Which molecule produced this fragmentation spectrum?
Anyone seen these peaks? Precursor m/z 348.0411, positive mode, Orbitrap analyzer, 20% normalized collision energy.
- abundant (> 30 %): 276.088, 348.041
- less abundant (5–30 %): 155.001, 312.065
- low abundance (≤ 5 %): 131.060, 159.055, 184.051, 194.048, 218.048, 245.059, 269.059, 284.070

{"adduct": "[M+H]+", "formula": "C15H11Cl2N5O", "groups": "pyridine; aryl chloride", "smiles": "c1cc(Cl)nc(-n2ncc(NCc3ccccn3)c(Cl)c2=O)c1"}
